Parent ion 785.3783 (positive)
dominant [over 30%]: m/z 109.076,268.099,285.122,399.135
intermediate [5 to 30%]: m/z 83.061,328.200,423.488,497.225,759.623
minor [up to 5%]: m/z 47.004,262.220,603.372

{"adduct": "[2M+H]+", "formula": "C22H24N4O3", "fragments": "285.122 C16H17N2O3+, 109.076 C6H9N2+, 83.061 C4H7N2+", "smiles": "CC(NC(=O)C1CCCN1C(=O)c1ccc2ccccc2c1O)c1cnn(C)c1", "instrument": "Bruker timsTOF Pro 2", "collision_energy": "40 eV", "ccs": "259.1"}
